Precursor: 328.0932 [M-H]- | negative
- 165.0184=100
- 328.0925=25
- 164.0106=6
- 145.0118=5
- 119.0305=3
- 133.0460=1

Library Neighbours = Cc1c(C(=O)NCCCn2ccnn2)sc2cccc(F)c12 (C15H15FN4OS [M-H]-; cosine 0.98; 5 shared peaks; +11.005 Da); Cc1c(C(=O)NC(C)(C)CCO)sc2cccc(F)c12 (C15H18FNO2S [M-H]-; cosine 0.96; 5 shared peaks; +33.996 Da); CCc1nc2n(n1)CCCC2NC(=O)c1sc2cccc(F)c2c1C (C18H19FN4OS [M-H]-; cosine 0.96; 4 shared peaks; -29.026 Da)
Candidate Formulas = C11H24ClN3O2S2 (+1.9 ppm), C17H16FN3OS (+2.0 ppm), C16H15N3O5 (-2.1 ppm), C12H11F4N7 (-2.2 ppm), C17H11N7O (-6.2 ppm); 59 CHNOPSFCl formulas within 10 ppm
Formula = C17H16FN3OS
Groups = amide, benzene ring, thiophene, imidazole, aryl fluoride
Smiles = Cc1c(C(=O)NC2CCc3nccn3C2)sc2cccc(F)c12
Instrument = Bruker timsTOF Pro 2
Collision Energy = stepped 20/40/60 eV
Ccs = 178.9
